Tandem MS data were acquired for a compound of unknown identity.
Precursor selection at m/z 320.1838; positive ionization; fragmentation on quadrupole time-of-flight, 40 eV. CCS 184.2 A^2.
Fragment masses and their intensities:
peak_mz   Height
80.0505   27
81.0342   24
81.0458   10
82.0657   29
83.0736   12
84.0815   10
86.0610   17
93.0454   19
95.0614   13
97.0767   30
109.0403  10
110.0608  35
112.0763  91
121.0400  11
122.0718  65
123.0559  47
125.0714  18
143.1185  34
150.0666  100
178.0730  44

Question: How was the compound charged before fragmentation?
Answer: [M+H]+
Question: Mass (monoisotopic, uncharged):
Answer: 319.1757
Question: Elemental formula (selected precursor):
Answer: C14H22N7O2+
Question: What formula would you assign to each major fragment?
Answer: 178.0730 C7H8N5O+; 143.1185 C7H15N2O+; 123.0559 C6H7N2O+; 112.0763 C6H10NO+; 110.0608 C6H8NO+; 97.0767 C5H9N2+; 82.0657 C5H8N+; 80.0505 C5H6N+
Question: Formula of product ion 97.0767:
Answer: C5H9N2+
Question: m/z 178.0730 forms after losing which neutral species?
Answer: C7H14N2O
Question: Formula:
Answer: C14H21N7O2
Question: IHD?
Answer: 8
Question: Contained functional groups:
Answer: amide; tertiary amine; aniline nitrogen; morpholine; pyrrolidine
Question: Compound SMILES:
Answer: CC1=C(C(=O)N2CC3OCCN(C)C3C2)Cn2nnnc2N1C
